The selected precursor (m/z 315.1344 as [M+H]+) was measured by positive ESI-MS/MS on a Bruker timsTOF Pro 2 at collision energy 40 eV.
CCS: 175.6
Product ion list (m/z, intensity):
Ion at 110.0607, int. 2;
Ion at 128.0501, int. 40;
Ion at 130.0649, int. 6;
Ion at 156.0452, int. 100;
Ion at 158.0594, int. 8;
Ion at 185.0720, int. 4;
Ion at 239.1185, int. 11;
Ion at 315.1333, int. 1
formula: C17H18N2O4
smiles: COCC1(C(=O)O)CCN(C(=O)c2ccc3cccnc3c2)C1
